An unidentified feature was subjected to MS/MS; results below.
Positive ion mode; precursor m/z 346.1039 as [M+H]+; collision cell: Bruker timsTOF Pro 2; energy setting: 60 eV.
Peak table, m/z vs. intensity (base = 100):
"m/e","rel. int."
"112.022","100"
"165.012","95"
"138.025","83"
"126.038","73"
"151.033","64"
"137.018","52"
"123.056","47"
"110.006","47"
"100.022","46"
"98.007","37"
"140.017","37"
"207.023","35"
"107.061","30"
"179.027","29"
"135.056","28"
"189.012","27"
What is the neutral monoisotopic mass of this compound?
345.0959
Precursor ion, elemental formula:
C14H18F2N3O3S+
Q: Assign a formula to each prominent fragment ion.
138.025 C6H6N2S+; 110.006 C5H4NS+; 100.022 C4H6NS+
Formula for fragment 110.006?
C5H4NS+
Which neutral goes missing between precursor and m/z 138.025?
C8H12F2NO3
State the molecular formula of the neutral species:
C14H17F2N3O3S
DBE:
7
Substructures:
amide; alcohol; thiazole
Structure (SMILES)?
Cc1nc(-c2c(C)noc2C)sc1C(=O)NC(CO)CC(F)F
